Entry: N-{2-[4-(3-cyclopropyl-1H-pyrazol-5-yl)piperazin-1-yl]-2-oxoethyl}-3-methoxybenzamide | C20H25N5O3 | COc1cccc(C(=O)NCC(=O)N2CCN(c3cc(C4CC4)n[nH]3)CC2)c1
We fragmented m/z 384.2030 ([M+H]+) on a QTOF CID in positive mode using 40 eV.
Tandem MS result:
- +++, > 30 %: 135.045 [C8H7O2+] 150.104 [C8H12N3+] 193.146 [C10H17N4+]
- ++, 5–30 %: 107.050 [C7H7O+] 191.130 [C10H15N4+]
- +, ≤ 5 %: 77.039 [C6H5+] 190.122
CCS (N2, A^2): 184.7
